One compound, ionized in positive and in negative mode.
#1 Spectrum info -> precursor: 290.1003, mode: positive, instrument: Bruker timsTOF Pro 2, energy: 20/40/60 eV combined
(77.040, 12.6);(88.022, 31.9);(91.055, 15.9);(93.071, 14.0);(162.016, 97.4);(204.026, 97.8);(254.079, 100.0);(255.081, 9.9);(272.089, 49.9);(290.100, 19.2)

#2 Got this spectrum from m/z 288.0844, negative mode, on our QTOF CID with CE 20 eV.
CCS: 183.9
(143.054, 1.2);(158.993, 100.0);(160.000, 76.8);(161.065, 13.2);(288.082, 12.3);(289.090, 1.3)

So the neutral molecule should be 289.0930 from 290.1003 as [M+H]+, 289.0917 from 288.0844 as [M-H]-.
- Deduce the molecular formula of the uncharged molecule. C11H19N3O2S2
- Top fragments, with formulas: from the [M-H]- precursor, 161.065 C7H13O2S-; 160.000 C4H6N3S2-
- Resolved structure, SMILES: CCNc1nnc(SCC(O)CC2(O)CCC2)s1
